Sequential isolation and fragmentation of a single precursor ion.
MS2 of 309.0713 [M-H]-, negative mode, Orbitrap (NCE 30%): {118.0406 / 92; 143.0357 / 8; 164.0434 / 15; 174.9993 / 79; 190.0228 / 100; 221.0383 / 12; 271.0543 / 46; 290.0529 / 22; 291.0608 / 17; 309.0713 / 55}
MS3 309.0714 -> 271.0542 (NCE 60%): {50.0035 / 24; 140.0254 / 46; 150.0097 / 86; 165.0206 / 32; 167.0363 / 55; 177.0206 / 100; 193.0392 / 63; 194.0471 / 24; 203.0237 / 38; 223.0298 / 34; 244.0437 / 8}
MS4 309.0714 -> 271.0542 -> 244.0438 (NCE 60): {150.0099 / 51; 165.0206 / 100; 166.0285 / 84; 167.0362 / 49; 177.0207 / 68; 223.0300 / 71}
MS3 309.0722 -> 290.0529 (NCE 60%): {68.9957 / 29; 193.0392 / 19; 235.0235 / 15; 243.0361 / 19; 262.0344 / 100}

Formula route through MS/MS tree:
C12H8F3N6O- -(FH3O)-> C12H5F2N6- -(CHN)-> C11H4F2N5-
C12H8F3N6O- -(H3O)-> C12H5F3N6-
Question: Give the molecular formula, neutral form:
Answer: C12H9F3N6O
Question: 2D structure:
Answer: Cn1cc(NC(=O)c2ccc3nncn3c2)c(C(F)(F)F)n1
